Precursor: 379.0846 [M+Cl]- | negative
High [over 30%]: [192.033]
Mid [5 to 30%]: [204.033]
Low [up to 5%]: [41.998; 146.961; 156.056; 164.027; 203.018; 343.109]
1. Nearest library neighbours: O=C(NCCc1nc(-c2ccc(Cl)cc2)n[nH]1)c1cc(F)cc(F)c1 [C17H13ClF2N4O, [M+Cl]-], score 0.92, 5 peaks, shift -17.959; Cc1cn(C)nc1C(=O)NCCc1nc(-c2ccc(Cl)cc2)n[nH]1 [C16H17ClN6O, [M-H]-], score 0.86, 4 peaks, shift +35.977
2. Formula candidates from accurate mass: C11H22F2N4O2S2 (-0.1 ppm), C16H17ClN6O (-0.1 ppm), C19H18F2N2S (-2.0 ppm), C10H18F2N4O7 (+2.5 ppm), C15H21ClN2O5 (+3.8 ppm); 42 CHNOPSFCl formulas within 5 ppm
3. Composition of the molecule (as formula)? C16H17ClN6O
4. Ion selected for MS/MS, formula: C16H17Cl2N6O-
5. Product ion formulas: 204.033 C10H7ClN3-; 192.033 C9H7ClN3-; 41.998 CNO-
6. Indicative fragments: 41.998 = cyanate
7. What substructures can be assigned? amide, benzene ring, pyrazole, aryl chloride
8. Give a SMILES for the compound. c1cc(-c2n[nH]c(CCNC(=O)c3cn(C)nc3C)n2)ccc1Cl
9. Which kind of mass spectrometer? Orbitrap ID-X
10. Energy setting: 60% (normalized)
